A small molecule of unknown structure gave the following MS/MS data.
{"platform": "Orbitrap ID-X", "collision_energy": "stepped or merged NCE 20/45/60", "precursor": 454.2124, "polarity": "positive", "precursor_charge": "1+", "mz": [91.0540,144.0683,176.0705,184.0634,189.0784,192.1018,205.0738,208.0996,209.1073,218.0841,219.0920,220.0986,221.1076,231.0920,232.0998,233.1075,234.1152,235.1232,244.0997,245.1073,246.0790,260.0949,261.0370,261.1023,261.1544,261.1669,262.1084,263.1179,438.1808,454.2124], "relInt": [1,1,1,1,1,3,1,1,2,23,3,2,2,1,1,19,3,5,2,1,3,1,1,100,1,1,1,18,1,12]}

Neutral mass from [M+H]+: 454.2124 - 1.0073 = 453.2051 Da.
Mass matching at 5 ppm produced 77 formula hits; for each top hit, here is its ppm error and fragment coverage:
C28H27N3O3 -0.3 ppm, 98%
C21H32F4NO3P -1.0 ppm, 97%
C21H27N9OS -1.8 ppm, 96%
C22H28N7O2P +2.0 ppm, 98%
Equal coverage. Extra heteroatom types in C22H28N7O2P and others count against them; C28H27N3O3 stands (-0.3 ppm, RDBE 17).
Proposed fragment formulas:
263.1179 C17H15N2O+, loss of C11H13NO2
261.1023 C17H13N2O+, loss of C11H15NO2
235.1232 C16H15N2+, loss of C12H13NO3
233.1075 C16H13N2+, loss of C12H15NO3
218.0841 C15H10N2+, loss of C13H18NO3
Spectrum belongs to SIS3 free base (C28H27N3O3); structure given as COc1cc2c(cc1OC)CN(C(=O)C=Cc1c(-c3ccccc3)n(C)c3ncccc13)CC2.
Identify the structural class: Pyrroles / Substituted pyrroles
